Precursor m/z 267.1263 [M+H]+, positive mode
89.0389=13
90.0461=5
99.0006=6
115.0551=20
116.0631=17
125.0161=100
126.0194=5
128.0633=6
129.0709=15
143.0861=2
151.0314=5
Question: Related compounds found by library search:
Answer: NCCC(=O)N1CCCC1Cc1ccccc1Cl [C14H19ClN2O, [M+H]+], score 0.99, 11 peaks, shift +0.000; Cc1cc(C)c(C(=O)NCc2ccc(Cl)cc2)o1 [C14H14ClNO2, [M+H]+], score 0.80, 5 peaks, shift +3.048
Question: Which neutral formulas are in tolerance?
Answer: C9H16F2N4O3 (-0.1 ppm), C14H19ClN2O (+1.6 ppm), C10H20FN2O3P (-2.0 ppm); 17 CHNOPSFCl formulas within 10 ppm
Question: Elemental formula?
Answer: C14H19ClN2O
Question: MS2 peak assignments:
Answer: 129.0709 C10H9+; 125.0161 C7H6Cl+; 116.0631 C9H8+; 115.0551 C9H7+; 89.0389 C7H5+
Question: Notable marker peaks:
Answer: 125.0161 = chlorobenzyl
Question: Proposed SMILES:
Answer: CC(N)C(=O)N1CCCC1Cc1ccccc1Cl
Question: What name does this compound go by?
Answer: (2S)-2-amino-1-{2-[(2-chlorophenyl)methyl]pyrrolidin-1-yl}propan-1-one
Question: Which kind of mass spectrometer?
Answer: Bruker timsTOF Pro 2
Question: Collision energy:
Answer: 60 eV
Question: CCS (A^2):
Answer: 155.2
